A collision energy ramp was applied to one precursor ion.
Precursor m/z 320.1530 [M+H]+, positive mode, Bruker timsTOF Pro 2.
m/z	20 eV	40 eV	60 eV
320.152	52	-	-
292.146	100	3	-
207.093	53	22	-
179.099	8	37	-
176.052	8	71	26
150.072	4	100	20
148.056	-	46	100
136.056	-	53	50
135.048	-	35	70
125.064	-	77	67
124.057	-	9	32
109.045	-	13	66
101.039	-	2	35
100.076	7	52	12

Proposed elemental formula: C15H18FN5O2. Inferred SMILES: Cc1cc(F)ccc1-n1cc(C(=O)NCC2CNCCO2)nn1.
